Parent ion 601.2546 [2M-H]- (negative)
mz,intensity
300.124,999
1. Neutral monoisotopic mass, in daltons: 301.1314
2. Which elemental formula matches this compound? C17H19NO4
3. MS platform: Bruker timsTOF Pro 2
4. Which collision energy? 20 eV
5. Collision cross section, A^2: 237.6
